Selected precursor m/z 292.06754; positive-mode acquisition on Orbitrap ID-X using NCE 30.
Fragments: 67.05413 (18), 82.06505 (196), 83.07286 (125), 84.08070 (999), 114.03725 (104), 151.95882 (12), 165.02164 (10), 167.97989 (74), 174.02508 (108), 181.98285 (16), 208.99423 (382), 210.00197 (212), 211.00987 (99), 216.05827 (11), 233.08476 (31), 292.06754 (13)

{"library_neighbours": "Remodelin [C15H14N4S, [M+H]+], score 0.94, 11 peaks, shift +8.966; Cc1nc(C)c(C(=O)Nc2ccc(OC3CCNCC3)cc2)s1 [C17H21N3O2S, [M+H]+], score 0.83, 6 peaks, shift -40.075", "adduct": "[M+H]+", "candidate_formulas": "C11H9N5O5 (-0.4 ppm), C7H5F4N9 (-0.5 ppm), C14H14ClN3S (+1.9 ppm), C12H10FN5OS (+4.3 ppm), C13H19Cl2NS (-4.3 ppm); 25 CHNOPSFCl formulas within 5 ppm", "formula": "C14H14ClN3S", "fragments": "210.00197 C9H7ClN2S+, 208.99423 C9H6ClN2S+, 84.08070 C5H10N+", "smiles": "Clc1ccc(-c2csc(NN=C3CCCC3)n2)cc1", "name": "CPTH2"}
